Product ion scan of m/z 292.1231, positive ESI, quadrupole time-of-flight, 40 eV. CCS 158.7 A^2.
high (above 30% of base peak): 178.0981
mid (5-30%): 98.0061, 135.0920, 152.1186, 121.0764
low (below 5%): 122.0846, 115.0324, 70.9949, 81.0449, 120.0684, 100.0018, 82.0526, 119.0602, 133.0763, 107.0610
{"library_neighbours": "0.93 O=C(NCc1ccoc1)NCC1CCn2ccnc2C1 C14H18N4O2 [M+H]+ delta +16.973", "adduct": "[M+H]+", "neutral_mass": "291.1154", "candidate_formulas": "C13H17N5OS (+1.5 ppm), C11H19FN3O3P (+3.5 ppm), C10H15F2N5O3 (+5.2 ppm); 26 CHNOPSFCl formulas within 10 ppm", "formula": "C13H17N5OS", "precursor_ion": "C13H18N5OS+", "smiles": "O=C(NCc1cscn1)NCC1CCn2ccnc2C1", "name": "3-({5H,6H,7H,8H-imidazo[1,2-a]pyridin-7-yl}methyl)-1-[(1,3-thiazol-4-yl)methyl]urea"}
